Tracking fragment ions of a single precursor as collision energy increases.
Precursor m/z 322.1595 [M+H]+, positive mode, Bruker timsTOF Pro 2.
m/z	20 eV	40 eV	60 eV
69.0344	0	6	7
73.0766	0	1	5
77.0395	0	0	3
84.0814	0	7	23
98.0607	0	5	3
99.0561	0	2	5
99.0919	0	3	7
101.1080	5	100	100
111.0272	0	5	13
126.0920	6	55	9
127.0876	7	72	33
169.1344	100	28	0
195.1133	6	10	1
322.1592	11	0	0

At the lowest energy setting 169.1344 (C9H17N2O+) is the base peak; at the highest, 101.1080 (C5H13N2+) is.
Question: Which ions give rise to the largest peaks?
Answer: 195.1133 C10H15N2O2+; 169.1344 C9H17N2O+; 127.0876 C6H11N2O+; 126.0920 C7H12NO+; 111.0272 C6H7S+; 101.1080 C5H13N2+; 84.0814 C5H10N+
Question: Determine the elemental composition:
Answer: C16H23N3O2S
Question: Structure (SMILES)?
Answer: O=C(NCCc1ccsc1)N1CCCN(C(=O)C2CC2)CC1
